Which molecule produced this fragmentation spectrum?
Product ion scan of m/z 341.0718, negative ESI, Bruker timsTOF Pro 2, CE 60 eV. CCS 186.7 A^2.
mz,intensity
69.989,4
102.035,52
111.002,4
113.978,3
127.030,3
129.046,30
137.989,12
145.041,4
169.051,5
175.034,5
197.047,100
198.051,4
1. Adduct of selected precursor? [M-H]-
2. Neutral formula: C16H14N4O3S
3. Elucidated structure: CCOC(=O)Cc1csc(NC(=O)c2cnc3ccccc3n2)n1
